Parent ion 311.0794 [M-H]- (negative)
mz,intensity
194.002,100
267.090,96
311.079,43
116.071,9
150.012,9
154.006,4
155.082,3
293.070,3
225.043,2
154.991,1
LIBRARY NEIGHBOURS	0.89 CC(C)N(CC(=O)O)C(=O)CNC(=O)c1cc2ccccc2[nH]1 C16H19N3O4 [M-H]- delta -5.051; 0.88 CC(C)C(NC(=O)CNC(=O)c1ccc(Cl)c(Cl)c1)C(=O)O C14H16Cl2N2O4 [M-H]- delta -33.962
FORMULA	C14H17ClN2O4
SMILES	CC(C)N(CC(=O)O)C(=O)CNC(=O)c1cccc(Cl)c1
INSTRUMENT	Bruker timsTOF Pro 2
COLLISION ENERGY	20 eV
CCS	183.3
